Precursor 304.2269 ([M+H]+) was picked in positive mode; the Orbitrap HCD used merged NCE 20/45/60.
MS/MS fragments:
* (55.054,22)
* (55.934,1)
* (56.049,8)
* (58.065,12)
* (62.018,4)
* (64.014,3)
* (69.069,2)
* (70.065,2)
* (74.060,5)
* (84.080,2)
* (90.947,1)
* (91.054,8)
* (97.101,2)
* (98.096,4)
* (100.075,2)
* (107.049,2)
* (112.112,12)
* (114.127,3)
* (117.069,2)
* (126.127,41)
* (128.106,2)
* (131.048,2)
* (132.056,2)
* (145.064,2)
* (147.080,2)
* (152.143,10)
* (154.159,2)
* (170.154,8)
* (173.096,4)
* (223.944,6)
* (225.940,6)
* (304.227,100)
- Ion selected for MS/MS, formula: C19H30NO2+
- Provide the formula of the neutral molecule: C19H29NO2
- Total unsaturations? 6
- Which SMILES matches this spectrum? CC1CCCC(C)N1CC(O)COc1ccccc1CC=C
- Identify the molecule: 1-(2,6-dimethylpiperidyl)-3-(2-prop-2-enylphenoxy)propan-2-ol
